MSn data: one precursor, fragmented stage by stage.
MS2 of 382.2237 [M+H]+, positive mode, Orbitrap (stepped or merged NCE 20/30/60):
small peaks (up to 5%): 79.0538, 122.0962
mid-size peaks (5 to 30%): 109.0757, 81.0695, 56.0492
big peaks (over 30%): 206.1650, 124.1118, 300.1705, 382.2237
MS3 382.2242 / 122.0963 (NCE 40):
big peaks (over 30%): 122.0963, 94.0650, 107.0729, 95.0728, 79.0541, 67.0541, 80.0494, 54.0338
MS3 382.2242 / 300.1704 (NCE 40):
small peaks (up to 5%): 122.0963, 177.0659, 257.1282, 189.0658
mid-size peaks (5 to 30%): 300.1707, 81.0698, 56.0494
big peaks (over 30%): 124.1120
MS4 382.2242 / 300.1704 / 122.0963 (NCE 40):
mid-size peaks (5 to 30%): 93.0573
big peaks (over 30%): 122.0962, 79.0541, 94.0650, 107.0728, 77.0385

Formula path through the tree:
C21H28N5O2+, minus C13H16N4O2 gives C8H12N+
C21H28N5O2+, minus C4H6N2 gives C17H22N3O2+, minus C9H10N2O2 gives C8H12N+
- Give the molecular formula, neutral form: C21H27N5O2
- 2D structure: COc1ccc2c(=O)n(CC3CCN(CCn4cc(C)cn4)CC3)cnc2c1
